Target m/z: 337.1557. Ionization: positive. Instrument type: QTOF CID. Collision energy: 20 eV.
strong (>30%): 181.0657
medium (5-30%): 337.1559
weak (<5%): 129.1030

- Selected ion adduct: [M+H]+
- Monoisotopic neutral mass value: 336.1474
- Possible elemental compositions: C14H25ClF4O2 (+1.5 ppm), C20H20N2O3 (+3.1 ppm), C17H24ClF3O (+4.9 ppm), C15H26FO5P (-5.3 ppm); 52 CHNOPSFCl formulas within 10 ppm
- Give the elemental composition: C20H20N2O3
- Main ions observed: 181.0657 C13H9O+
- Which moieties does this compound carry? amide, lactam, benzene ring
- Structure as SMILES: CN1CCCC(NC(=O)C2c3ccccc3Oc3ccccc32)C1=O
